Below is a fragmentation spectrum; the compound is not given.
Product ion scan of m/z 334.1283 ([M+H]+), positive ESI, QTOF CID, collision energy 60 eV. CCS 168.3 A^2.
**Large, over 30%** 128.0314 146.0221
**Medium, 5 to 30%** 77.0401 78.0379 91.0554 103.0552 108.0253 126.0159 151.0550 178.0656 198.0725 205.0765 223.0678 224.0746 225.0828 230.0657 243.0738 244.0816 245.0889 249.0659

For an [M+H]+ ion, the uncharged species has mass 334.1283 - 1.0073 = 333.1210 Da.
Accurate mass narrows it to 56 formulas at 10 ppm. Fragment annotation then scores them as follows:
C15H21F2NO3S 0.0 ppm, 90%
C13H15F4N5O -0.7 ppm, 91%
C16H14F3N5 +2.7 ppm, 95%
C15H18F3NO4 +6.7 ppm, 88%
Fragment-based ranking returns C16H14F3N5; error = +2.7 ppm, RDBE = 11.
Given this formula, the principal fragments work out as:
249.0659 C13H8F3N2+, loss of C3H7N3
245.0889 C14H11F2N2+, loss of C2H4FN3
225.0828 C14H10FN2+, loss of C2H5F2N3
223.0678 C14H8FN2+, loss of C2H7F2N3
146.0221 C6H3F3N+, loss of C10H12N4
128.0314 C6H4F2N+, loss of C10H11FN4
108.0253 C6H3FN+, loss of C10H12F2N4
103.0552 C8H7+, loss of C8H8F3N5
77.0401 C6H5+, loss of C10H10F3N5; phenyl
Spectrum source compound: FC(F)(F)c1cccnc1NCc1cccc(Cn2cncn2)c1, C16H14F3N5.
Remember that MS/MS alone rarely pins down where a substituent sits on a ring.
